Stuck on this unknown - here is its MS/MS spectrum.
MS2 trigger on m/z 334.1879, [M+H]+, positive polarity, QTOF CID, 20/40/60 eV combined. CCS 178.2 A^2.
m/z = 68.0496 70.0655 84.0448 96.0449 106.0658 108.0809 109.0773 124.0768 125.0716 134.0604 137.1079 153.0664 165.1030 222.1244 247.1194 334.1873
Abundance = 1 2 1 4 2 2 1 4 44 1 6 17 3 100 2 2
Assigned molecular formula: C16H23N5O3. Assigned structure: CC(C)c1nc(C2CCCN2Cc2cc(=O)n(C)c(=O)n2C)no1.
